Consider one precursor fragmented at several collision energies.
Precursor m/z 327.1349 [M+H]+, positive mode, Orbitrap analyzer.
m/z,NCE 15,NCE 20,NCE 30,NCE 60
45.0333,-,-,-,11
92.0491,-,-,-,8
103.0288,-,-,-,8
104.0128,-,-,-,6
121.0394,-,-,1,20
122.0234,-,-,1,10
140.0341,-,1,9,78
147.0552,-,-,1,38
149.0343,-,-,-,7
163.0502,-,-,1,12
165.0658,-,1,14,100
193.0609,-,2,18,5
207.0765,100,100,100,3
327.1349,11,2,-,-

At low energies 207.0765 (C10H11N2O3+) dominates the spectrum; 165.0658 (C8H9N2O2+) does so at high energies.
For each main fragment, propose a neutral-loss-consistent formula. 207.0765 C10H11N2O3+; 193.0609 C9H9N2O3+; 165.0658 C8H9N2O2+; 163.0502 C8H7N2O2+; 147.0552 C8H7N2O+; 122.0234 C6H4NO2+; 121.0394 C6H5N2O+; 45.0333 C2H5O+
Molecular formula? C18H18N2O4
SMILES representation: COC(=O)c1cccc(C(=O)N2CCOc3ccccc3C2C)n1
